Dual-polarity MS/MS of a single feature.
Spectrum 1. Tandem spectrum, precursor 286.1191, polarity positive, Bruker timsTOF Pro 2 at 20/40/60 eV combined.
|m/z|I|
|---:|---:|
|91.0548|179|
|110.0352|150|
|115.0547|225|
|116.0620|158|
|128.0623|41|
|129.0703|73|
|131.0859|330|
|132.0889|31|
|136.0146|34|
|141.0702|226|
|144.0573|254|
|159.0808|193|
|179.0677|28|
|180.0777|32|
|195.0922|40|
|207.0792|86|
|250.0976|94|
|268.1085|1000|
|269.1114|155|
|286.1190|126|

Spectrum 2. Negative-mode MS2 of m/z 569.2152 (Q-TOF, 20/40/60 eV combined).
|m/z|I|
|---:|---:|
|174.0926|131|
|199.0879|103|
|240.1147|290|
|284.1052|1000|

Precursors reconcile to 285.1118 from 286.1191 as [M+H]+; 285.1112 from 569.2152 as [2M-H]-.
Q: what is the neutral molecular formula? C15H15N3O3
Write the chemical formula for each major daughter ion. from the [M+H]+ precursor, 268.1085 C15H14N3O2+; 159.0808 C11H11O+; 141.0702 C11H9+; 131.0859 C10H11+; 115.0547 C9H7+
SMILES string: Cc1cccc(C2CC2C(=O)Nc2cc(C(=O)O)[nH]n2)c1
Annotated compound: rac-3-[(1R,2R)-2-(3-methylphenyl)cyclopropaneamido]-1H-pyrazole-5-carboxylic acid
